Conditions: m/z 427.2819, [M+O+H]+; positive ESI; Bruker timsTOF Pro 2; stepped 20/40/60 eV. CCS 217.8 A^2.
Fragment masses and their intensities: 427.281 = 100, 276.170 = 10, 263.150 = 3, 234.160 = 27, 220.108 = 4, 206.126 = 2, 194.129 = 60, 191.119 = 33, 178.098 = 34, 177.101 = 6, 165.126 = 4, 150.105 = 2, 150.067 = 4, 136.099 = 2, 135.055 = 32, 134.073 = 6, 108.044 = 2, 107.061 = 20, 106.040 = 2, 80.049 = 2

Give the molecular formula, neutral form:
C23H34N6O
Propose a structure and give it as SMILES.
CCC(C)n1ncc(C(=O)N2CCN(c3cc(C)nc(C(C)C)n3)CC2)c1C1CC1
